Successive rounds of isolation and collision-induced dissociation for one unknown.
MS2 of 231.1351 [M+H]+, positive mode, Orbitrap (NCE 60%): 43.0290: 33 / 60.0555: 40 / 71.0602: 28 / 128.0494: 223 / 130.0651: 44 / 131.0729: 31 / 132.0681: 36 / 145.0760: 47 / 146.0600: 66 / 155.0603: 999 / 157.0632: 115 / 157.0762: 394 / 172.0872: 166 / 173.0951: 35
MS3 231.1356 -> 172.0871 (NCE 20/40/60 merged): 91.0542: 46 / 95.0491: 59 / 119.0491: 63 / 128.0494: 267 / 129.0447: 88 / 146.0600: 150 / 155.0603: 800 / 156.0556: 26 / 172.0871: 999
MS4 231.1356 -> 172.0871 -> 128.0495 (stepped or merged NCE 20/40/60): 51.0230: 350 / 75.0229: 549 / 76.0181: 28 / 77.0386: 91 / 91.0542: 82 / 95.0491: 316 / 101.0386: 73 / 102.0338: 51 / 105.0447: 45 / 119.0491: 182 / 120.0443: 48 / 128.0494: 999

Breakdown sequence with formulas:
C11H15N6+ -(CH5N3)-> C10H10N3+ -(CH4N2)-> C9H6N+
1. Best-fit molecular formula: C11H14N6
2. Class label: Benzenoids / Indanes
3. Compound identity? Sardomozide
4. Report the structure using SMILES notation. N=C(N)c1cccc2c1CCC2=NN=C(N)N
